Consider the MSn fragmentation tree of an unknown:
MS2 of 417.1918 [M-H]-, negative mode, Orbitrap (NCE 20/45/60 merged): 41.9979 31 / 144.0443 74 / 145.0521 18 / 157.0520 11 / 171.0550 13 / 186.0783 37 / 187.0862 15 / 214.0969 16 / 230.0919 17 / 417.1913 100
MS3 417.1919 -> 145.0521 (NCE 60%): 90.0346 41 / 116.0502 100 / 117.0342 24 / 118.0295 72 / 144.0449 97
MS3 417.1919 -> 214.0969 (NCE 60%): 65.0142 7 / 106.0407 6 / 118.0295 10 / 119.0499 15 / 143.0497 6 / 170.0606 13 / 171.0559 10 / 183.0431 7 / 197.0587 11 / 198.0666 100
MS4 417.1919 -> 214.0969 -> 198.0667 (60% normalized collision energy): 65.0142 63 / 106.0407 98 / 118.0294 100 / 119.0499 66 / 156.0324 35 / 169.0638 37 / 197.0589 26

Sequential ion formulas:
C24H25N4O3- -(C12H13NO2)-> C12H12N3O- -(CH4)-> C11H8N3O-
- Proposed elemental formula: C24H26N4O3
- What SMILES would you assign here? COc1ccc(-c2n[nH]c(C)c2CC(=O)NCCc2c[nH]c3ccc(OC)cc23)cc1
